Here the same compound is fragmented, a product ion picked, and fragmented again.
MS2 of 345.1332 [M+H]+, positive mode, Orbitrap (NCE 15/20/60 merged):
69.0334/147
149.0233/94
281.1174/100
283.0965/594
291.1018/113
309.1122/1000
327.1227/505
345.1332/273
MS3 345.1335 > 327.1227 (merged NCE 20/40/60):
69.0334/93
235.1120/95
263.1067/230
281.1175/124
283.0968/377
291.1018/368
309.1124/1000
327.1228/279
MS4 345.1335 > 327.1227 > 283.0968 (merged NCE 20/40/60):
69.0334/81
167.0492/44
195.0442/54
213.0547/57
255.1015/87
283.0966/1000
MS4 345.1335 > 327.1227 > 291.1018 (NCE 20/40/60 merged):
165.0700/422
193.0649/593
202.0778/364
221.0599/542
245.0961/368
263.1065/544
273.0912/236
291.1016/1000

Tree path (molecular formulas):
C19H21O6+ -(H2O)-> C19H19O5+ -(C2H4O)-> C17H15O4+
C19H21O6+ -(H2O)-> C19H19O5+ -(H4O2)-> C19H15O3+
1. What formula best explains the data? C19H20O6
2. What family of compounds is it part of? Tetralins
3. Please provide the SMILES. CC1CC(=O)C2=C(C1)CC(O)C1(O)C2C(=O)c2cccc(O)c2C1O
4. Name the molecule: Elmycin A
